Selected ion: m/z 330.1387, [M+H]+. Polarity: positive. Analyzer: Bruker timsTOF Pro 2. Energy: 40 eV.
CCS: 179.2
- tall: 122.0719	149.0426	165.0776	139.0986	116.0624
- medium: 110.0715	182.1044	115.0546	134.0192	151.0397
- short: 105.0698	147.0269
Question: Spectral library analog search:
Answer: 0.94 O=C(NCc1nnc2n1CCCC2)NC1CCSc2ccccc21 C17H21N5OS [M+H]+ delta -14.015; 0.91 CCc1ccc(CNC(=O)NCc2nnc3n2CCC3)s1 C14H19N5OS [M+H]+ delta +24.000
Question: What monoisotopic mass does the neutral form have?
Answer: 329.1310
Question: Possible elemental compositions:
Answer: C16H25ClNO2P (+0.9 ppm), C12H22ClF2N3O3 (-1.1 ppm), C16H19N5OS (+1.2 ppm), C11H25FN3O3PS (-7.3 ppm); 46 CHNOPSFCl formulas within 10 ppm
Question: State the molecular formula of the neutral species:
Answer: C16H19N5OS
Question: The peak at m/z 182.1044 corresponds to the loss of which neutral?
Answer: C9H8S
Question: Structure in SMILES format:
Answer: O=C(NCc1nnc2n1CCC2)NC1CCSc2ccccc21
